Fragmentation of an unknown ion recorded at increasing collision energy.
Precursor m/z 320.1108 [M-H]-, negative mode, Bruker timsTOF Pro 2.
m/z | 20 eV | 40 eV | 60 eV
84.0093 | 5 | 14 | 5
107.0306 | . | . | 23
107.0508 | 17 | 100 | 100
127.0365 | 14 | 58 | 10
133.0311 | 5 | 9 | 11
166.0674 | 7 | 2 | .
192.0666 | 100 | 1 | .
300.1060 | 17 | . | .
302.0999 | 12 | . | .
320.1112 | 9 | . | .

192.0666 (C10H10NO3-) is most intense at low collision energy but is overtaken by 107.0508 (C7H7O-) at high collision energy.
1. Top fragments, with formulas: 302.0999 C17H14F2NO2-, 300.1060 C17H15FNO3-, 192.0666 C10H10NO3-, 127.0365 C7H5F2-, 107.0508 C7H7O-, 107.0306 C7H4F-, 84.0093 C3H2NO2-
2. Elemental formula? C17H17F2NO3
3. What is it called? N-[3-(2,4-difluorophenyl)-2-hydroxypropyl]-2-(3-hydroxyphenyl)acetamide
4. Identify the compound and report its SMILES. O=C(Cc1cccc(O)c1)NCC(O)Cc1ccc(F)cc1F
